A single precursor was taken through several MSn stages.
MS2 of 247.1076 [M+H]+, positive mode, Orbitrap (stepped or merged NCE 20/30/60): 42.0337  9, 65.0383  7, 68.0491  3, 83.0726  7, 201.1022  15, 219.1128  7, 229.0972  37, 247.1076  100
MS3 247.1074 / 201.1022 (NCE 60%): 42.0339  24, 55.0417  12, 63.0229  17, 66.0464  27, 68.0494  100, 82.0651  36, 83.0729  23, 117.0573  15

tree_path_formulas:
C13H15N2O3+, minus CH2O2 gives C12H13N2O+
MolecularFormula:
C13H14N2O3
Annotated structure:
COc1ccc(C(=O)O)cc1-n1nc(C)cc1C
